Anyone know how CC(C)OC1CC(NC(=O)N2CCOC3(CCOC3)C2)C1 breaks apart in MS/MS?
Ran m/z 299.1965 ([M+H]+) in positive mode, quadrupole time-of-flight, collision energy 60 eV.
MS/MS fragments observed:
70.0292 / 84%; 71.0502 / 48%; 74.0606 / 63%; 82.0656 / 54%; 83.0503 / 100%; 88.0398 / 44%; 98.0606 / 51%; 114.0919 / 50%
Ion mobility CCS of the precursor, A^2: 171.4
